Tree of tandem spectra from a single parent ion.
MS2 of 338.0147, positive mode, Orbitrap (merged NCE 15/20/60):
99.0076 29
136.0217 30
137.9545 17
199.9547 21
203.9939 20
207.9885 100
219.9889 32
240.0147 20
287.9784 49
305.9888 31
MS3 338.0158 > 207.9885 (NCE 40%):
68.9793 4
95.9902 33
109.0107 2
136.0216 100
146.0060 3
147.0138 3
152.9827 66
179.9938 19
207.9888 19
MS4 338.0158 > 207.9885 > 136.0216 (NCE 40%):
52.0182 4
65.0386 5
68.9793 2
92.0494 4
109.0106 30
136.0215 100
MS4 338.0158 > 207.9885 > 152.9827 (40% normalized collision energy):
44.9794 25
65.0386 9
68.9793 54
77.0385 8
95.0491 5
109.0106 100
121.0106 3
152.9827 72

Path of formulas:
C14H12NO5S2+ -(C5H6O4)-> C9H6NOS2+ -(C2HNO)-> C7H5S2+
adduct	[M+H]+
formula	C14H11NO5S2
class	Bi- and oligothiophenes
smiles	COC(=O)c1sc(-c2cccs2)cc1NC(=O)C=CC(=O)O
